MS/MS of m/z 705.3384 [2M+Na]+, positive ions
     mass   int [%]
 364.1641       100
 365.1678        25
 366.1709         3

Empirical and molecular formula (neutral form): C19H23N3O3
Precursor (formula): C38H46N6NaO6+
For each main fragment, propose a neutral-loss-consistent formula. 364.1641 C19H23N3NaO3+
MS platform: Bruker timsTOF Pro 2
Collision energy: 20 eV
Collision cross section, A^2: 270.9
